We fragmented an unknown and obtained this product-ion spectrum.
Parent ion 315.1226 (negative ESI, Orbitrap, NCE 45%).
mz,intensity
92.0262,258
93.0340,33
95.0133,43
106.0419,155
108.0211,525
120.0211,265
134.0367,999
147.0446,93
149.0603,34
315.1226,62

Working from [M-H]-: M = 315.1226 + 1.0073 = 316.1299 Da.
Only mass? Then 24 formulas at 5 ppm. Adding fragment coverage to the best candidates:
C18H20O5 -3.8 ppm, 100%
C16H19F3O3 +3.9 ppm, 100%
C14H16N6O3 +4.7 ppm, 100%
Result: C18H20O5 (-3.8 ppm, RDBE 9). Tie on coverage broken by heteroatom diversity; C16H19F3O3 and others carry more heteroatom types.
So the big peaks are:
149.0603 C9H9O2-, loss of C9H10O3
147.0446 C9H7O2-, loss of C9H12O3
134.0367 C8H6O2-, loss of C10H13O3
120.0211 C7H4O2-, loss of C11H15O3
106.0419 C7H6O-, loss of C11H13O4
93.0340 C6H5O-, loss of C12H14O4
92.0262 C6H4O-, loss of C12H15O4
Substructures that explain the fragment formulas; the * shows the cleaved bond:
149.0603 *CCC(=O)c1ccc(O)cc1
147.0446 *CCC(=O)c1ccc(O)cc1
134.0367 *CC(=O)c1ccc(O)cc1
120.0211 *C(=O)c1ccc(O)cc1
Biosynthetic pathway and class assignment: Shikimates and Phenylpropanoids / Flavonoids / Chalcones
The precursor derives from Loureirin B (C18H20O5), SMILES COc1cc(OC)c(CCC(=O)c2ccc(O)cc2)c(OC)c1.
